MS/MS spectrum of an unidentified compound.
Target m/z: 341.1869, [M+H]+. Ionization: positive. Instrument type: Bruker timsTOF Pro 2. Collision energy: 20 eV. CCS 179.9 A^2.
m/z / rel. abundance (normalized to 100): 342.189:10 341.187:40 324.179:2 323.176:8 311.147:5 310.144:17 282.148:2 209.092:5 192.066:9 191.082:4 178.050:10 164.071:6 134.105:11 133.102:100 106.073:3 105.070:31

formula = C20H24N2O3
rdbe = 10
smiles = CNC(=O)c1ccccc1OCC(=O)NC(C)Cc1ccccc1C
